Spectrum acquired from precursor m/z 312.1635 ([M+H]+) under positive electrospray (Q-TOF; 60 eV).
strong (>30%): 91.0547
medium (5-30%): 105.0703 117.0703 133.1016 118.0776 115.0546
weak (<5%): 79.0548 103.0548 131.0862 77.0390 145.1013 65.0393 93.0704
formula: C16H25NO3S
name: 2-(ethanesulfonyl)-N-{3-[4-(propan-2-yl)phenyl]propyl}acetamide
smiles: CCS(=O)(=O)CC(=O)NCCCc1ccc(C(C)C)cc1
